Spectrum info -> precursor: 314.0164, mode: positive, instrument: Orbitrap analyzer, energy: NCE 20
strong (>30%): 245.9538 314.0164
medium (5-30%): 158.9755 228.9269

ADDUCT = [M+H]+
FORMULA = C14H13Cl2NOS
FRAGMENTS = 245.9538 C9H6Cl2NOS+; 228.9269 C9H3Cl2OS+
SMILES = O=C(NC1CCCC1)c1sc2cc(Cl)ccc2c1Cl
